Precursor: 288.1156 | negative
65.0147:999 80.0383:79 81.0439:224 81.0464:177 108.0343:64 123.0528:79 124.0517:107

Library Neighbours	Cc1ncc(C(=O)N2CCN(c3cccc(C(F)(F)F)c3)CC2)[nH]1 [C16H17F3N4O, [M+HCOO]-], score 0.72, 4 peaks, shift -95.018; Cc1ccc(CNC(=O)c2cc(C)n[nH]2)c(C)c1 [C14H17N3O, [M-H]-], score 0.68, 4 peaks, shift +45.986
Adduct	[M-H]-
Formula	C15H16FN3O2
Precursor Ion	C15H15FN3O2-
Fragments	124.0517 C5H6N3O-, 81.0439 C4H5N2-, 80.0383 C4H4N2-, 65.0147 C3HN2-
Groups	amide; benzene ring; pyrimidine; aryl fluoride
Smiles	Cc1cc(NC(=O)C(C)(C)c2ccc(F)cc2)nc(=O)[nH]1
Name	2-(4-fluorophenyl)-2-methyl-N-(6-methyl-2-oxo-1,2-dihydropyrimidin-4-yl)propanamide
Instrument	Bruker timsTOF Pro 2
Collision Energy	60 eV
Ccs	171.6
